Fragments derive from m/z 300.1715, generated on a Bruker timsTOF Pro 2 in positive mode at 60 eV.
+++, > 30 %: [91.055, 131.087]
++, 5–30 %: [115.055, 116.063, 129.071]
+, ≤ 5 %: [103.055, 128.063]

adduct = [M+H]+
neutral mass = 299.1634
formula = C17H21N3O2
groups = amide, benzene ring
smiles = C(=O)(CC1CCCc2ccccc21)NC(C)c1nc(C)no1
